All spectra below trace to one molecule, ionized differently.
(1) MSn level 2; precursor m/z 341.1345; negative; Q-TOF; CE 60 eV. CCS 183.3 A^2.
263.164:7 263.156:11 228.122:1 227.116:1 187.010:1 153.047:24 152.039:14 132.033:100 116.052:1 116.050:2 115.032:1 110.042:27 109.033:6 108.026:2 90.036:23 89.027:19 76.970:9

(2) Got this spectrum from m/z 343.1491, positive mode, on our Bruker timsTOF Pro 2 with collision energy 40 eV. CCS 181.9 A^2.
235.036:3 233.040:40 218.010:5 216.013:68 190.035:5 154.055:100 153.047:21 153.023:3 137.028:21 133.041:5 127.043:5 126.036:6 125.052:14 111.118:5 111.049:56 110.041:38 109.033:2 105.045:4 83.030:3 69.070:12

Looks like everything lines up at 342.1418 from 341.1345 as [M-H]-, 342.1418 from 343.1491 as [M+H]+ neutral.
Question: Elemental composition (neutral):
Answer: C16H23FN2O3S
Question: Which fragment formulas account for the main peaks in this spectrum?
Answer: from the [M+H]+ precursor, 216.013 C8H7FNO3S+; 126.036 C6H8NS+; 125.052 C6H6FN2+; 110.041 C6H5FN+; 69.070 C5H9+
Question: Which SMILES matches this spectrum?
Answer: CC1(NC(=O)c2ccc(F)c(NS(C)(=O)=O)c2)CCCCCC1
